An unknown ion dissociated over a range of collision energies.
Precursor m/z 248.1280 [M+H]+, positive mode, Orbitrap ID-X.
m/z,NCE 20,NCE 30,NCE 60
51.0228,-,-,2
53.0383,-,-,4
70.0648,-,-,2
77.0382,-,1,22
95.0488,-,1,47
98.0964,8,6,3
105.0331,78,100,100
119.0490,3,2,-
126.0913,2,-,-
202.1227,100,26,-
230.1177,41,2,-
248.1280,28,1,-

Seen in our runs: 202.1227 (C13H16NO+) tops the low-energy scan, 105.0331 (C7H5O+) tops the high-energy scan.
Top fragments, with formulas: 230.1177 C14H16NO2+, 202.1227 C13H16NO+, 105.0331 C7H5O+, 95.0488 C6H7O+, 77.0382 C6H5+. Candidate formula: C14H17NO3. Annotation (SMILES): CC1(C(=O)O)CCCN(C(=O)c2ccccc2)C1.
